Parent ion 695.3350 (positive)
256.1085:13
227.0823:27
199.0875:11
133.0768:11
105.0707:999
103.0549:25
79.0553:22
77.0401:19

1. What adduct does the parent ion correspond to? [2M+H]+
2. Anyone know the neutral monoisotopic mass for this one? 347.1634
3. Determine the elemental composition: C21H21N3O2
4. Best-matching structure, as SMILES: c1(CN2CC(c3nc(-c4ccc(C)cc4)no3)CC2=O)ccc(C)cc1
5. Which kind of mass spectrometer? Bruker timsTOF Pro 2
6. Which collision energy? 60 eV
7. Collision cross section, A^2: 257.6
